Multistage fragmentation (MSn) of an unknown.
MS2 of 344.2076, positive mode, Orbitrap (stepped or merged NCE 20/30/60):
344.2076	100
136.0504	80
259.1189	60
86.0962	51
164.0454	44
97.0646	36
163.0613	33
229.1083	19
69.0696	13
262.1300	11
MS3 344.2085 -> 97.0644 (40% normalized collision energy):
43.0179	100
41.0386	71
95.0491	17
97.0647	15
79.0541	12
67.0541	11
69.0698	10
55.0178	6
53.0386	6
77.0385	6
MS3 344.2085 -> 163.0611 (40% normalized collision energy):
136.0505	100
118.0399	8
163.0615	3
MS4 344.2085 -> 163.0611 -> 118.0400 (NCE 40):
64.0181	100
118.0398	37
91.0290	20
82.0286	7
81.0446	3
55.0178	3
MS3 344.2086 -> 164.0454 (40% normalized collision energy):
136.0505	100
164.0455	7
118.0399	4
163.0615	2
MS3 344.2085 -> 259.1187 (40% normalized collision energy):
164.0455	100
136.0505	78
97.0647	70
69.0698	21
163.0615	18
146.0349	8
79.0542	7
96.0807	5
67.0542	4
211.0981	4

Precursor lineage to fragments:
C18H26N5O2+ -(C12H17N5O)-> C6H9O+
C18H26N5O2+ -(C11H19NO)-> C7H7N4O+ -(CH3NO)-> C6H4N3+
C18H26N5O2+ -(C5H11N)-> C13H15N4O2+
Which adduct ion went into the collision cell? [M+H]+. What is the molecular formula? C18H25N5O2. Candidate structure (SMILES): O=C(NCC1(N2CCCCC2)CCOCC1)c1ccc2[nH]cnc2n1. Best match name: N-{[4-(piperidin-1-yl)oxan-4-yl]methyl}-3H-imidazo[4,5-b]pyridine-5-carboxamide.
